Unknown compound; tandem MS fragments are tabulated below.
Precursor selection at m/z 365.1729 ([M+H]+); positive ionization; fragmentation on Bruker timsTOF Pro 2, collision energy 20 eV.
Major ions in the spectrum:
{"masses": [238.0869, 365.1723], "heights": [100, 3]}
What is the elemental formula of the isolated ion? C19H21N6O2+. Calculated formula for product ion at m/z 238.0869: C15H12NO2+. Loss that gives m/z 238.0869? C4H9N5. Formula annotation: C19H20N6O2. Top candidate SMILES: Cc1ccc(C(=O)NC(C)c2nnnn2C)cc1NC(=O)c1ccccc1.
